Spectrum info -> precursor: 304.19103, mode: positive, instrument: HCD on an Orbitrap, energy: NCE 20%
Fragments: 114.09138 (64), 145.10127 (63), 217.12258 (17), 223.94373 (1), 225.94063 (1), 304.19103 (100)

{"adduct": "[M+H]+", "fragments": "217.12258 C14H17O2+, 145.10127 C11H13+, 114.09138 C6H12NO+", "formula": "C18H25NO3", "groups": "ester, tertiary amine, benzene ring, morpholine", "smiles": "O=C(OCCN1CCOCC1)C1(c2ccccc2)CCCC1"}
